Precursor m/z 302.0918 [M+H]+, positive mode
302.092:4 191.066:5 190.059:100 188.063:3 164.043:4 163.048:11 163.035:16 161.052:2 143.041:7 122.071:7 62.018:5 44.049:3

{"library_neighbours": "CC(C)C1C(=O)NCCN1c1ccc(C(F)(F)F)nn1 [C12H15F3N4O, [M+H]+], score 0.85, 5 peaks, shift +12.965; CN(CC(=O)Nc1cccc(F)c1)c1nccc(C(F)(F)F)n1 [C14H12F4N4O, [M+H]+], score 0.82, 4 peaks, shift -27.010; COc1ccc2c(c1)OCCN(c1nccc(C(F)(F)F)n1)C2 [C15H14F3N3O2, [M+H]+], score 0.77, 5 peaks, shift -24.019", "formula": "C13H11F4N3O", "smiles": "FC(F)(F)c1cc(NCCOc2ccc(F)cc2)ncn1", "instrument": "Orbitrap ID-X", "collision_energy": "NCE 45%"}
